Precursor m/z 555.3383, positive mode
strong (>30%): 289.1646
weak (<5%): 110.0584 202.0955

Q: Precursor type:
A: [2M+Na]+
Q: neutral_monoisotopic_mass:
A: 266.1743
Q: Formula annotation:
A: C13H22N4O2
Q: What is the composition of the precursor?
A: C26H44N8NaO4+
Q: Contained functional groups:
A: alcohol; urea; pyrrolidine; pyrazole
Q: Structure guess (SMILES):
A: CC(C)CCn1ccc(NC(=O)N2CCC(O)C2)n1
Q: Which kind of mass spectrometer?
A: Bruker timsTOF Pro 2
Q: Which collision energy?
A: 20/40/60 eV combined
Q: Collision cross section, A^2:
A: 234.0
